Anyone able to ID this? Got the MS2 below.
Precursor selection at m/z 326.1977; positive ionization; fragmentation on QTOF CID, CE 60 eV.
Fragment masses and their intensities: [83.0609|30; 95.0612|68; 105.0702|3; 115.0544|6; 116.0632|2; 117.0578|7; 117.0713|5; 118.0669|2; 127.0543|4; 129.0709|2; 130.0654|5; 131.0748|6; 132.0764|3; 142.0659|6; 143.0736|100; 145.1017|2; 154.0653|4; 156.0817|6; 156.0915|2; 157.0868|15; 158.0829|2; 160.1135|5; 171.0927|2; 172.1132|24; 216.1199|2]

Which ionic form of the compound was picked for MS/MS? [M+H]+. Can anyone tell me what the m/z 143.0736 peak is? C10H9N+. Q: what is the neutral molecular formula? C18H23N5O. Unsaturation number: 10. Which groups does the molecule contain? urea, benzene ring, indole, pyrazole. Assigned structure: CCc1cccc2c(CCNC(=O)NCc3cnn(C)c3)c[nH]c12.
